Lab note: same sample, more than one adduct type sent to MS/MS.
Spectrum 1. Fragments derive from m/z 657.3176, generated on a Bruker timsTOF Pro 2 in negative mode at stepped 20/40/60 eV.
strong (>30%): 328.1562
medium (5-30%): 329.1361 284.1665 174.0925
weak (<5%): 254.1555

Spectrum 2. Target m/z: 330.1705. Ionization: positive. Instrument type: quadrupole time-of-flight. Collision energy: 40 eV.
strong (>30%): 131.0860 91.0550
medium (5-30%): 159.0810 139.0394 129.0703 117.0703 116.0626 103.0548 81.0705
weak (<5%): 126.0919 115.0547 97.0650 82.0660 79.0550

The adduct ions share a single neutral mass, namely 329.1624 from 657.3176 as [2M-H]-, 329.1632 from 330.1705 as [M+H]+.
1. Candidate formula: C19H23NO4
2. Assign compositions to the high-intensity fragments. from the [2M-H]- precursor, 328.1562 C19H22NO4-; 284.1665 C18H22NO2-; 174.0925 C11H12NO-
3. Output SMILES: O=C(N1CC2COCCC2(C(=O)O)C1)C1(Cc2ccccc2)CC1
